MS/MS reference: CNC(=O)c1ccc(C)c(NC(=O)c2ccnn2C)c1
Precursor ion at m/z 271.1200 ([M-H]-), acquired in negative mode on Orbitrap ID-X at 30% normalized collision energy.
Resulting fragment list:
> 41.9981; 31 CNO-
> 54.0344; 64
> 81.0453; 117 C4H5N2-
> 106.0657; 243 C7H8N-
> 132.0449; 275 C8H6NO-
> 189.0662; 999 C10H9N2O2-
> 271.1194; 113 C14H15N4O2-
